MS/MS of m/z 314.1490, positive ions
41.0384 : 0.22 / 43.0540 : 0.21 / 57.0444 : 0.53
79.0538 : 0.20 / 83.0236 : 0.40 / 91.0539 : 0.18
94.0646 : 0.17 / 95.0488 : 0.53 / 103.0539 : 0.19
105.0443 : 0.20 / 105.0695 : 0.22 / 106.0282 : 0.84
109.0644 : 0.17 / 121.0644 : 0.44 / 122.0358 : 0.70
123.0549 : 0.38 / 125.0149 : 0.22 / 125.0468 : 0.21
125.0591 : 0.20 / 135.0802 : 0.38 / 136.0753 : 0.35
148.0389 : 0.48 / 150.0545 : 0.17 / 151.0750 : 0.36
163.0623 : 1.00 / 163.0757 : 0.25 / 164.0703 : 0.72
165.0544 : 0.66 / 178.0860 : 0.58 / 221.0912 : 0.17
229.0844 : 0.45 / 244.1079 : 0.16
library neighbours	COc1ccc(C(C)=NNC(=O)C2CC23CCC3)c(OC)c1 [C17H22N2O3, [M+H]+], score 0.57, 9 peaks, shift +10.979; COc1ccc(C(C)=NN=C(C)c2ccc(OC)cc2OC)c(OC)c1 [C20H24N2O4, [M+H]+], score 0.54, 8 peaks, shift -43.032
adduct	[M+H]+
candidate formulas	C12H19F4N3O2 (+1.2 ppm), C17H19N3O3 (-2.9 ppm), C9H21ClFN7O2 (-3.8 ppm); 17 CHNOPSFCl formulas within 5 ppm
formula	C17H19N3O3
precursor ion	C17H20N3O3+
smiles	COc1ccc(C(C)=NNC(=O)Nc2ccccc2)c(OC)c1
instrument	Orbitrap ID-X
collision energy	60% (normalized)
